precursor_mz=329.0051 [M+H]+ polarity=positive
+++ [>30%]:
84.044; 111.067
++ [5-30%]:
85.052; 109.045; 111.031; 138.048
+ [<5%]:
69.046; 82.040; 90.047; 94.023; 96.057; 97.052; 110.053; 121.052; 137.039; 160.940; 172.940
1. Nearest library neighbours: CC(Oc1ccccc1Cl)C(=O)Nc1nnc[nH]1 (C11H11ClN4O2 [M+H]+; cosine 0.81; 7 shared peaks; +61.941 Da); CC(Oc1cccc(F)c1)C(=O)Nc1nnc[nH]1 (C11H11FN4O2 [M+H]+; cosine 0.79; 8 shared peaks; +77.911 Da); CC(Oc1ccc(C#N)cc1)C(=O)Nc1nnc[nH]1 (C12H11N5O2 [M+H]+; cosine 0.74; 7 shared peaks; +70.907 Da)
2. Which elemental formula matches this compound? C11H10BrFN4O2
3. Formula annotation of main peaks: 110.053 C7H7F+; 109.045 C7H6F+; 85.052 C2H5N4+
4. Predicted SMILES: CC(Oc1ccc(F)cc1Br)C(=O)Nc1nnc[nH]1
5. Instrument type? Bruker timsTOF Pro 2
6. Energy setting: 60 eV
7. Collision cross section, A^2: 163.6
